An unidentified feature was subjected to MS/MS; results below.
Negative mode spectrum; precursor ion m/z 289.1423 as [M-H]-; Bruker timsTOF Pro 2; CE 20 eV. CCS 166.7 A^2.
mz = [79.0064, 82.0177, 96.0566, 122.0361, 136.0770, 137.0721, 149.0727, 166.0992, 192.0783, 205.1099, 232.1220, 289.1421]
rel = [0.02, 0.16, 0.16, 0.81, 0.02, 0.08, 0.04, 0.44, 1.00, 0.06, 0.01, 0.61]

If [M-H]- is correct, the neutral compound is 289.1423 + 1.0073 = 290.1496 Da.
Of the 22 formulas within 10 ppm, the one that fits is C13H18N6O2 (+1.6 ppm, RDBE 8).
Candidate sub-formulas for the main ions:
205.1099 C10H13N4O-, loss of C3H4N2O
192.0783 C9H10N3O2-, loss of C4H7N3
166.0992 C8H12N3O-, loss of C5H5N3O
149.0727 C8H9N2O-, loss of C5H8N4O
137.0721 C7H9N2O-, loss of C6H8N4O
122.0361 C5H4N3O-, loss of C8H13N3O
96.0566 C4H6N3-, loss of C9H11N3O2
Fragment-to-structure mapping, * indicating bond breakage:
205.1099 *C1CCCC1NC(=O)Cc1cnnn1C
192.0783 *C(=O)NC1CCCC1Oc1cn[nH]c1
166.0992 *NC1CCCC1Oc1cn[nH]c1
149.0727 *C1CCCC1Oc1cn[nH]c1
Matched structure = 2-(1-methyl-1H-1,2,3-triazol-5-yl)-N-[(1S,2R)-2-(1H-pyrazol-4-yloxy)cyclopentyl]acetamide, C13H18N6O2, Cn1nncc1CC(=O)NC1CCCC1Oc1cn[nH]c1
